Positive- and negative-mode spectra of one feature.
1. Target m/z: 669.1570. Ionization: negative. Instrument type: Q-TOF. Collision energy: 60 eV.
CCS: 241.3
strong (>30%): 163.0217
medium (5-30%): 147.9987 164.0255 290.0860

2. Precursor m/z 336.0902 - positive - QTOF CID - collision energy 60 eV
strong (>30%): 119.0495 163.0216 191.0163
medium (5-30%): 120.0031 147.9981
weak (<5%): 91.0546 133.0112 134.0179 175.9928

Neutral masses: 335.0821 from 669.1570 as [2M-H]-; 335.0829 from 336.0902 as [M+H]+.
What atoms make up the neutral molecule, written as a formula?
C16H17NO5S
Write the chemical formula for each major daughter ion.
from the [M+H]+ precursor, 191.0163 C10H7O2S+, 175.9928 C9H4O2S+, 163.0216 C9H7OS+, 147.9981 C8H4OS+, 120.0031 C7H4S+
Identify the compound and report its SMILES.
COc1ccc2cc(C(=O)N3CCOCC3CC(=O)O)sc2c1
Annotated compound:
2-[4-(6-methoxy-1-benzothiophene-2-carbonyl)morpholin-3-yl]acetic acid
